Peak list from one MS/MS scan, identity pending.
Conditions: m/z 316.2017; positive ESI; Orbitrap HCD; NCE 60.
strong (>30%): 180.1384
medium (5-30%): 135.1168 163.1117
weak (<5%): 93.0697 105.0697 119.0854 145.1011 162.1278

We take [M+H]+, so the intact neutral weighs 316.2017 - 1.0073 = 315.1944 Da.
We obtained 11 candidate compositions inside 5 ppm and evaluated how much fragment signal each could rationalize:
C8H23F2N9O2 +0.5 ppm, 95%
C18H25N3O2 -0.8 ppm, 100%
C9H27FN7O2P -1.2 ppm, 92%
C11H22FN9O +4.1 ppm, 100%
C15H26FN3O3 -4.4 ppm, 97%
Equal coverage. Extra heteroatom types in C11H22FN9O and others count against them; C18H25N3O2 stands (-0.8 ppm, RDBE 8).
Observed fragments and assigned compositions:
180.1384 C11H18NO+, loss of C7H8N2O
163.1117 C11H15O+, loss of C7H11N3O
162.1278 C11H16N+, loss of C7H10N2O2
145.1011 C11H13+, loss of C7H13N3O2
135.1168 C10H15+, loss of C8H11N3O2
119.0854 C9H11+, loss of C9H15N3O2
105.0697 C8H9+, loss of C10H17N3O2
Structural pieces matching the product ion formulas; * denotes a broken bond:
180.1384 *C(N)C12CC3CC(CC(O)(C3)C1)C2
163.1117 *C(*)C12CC3CC(CC(O)(C3)C1)C2
162.1278 *C(N)C12CC3CC(CC(*)(C3)C1)C2
135.1168 *C12CC3CC(C1)CC(*)(C3)C2
The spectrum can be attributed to Saxagliptin, C18H25N3O2, N#CC1CC2CC2N1C(=O)C(N)C12CC3CC(CC(O)(C3)C1)C2.
Which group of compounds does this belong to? Organic acids and derivatives > Carboxylic acids and derivatives > Amino acids, peptides, and analogues
